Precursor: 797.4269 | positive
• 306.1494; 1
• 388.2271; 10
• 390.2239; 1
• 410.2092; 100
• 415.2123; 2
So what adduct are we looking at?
[2M+Na]+
Formula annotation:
C18H33N3O4S
State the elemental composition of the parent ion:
C36H66N6NaO8S2+
2D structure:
C1CCCCC1N(C)S(=O)(=O)N1CCN(C(=O)C2CC(C)CCO2)CC1
Instrument:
Bruker timsTOF Pro 2
Collision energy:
20/40/60 eV combined
Collision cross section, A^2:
279.9
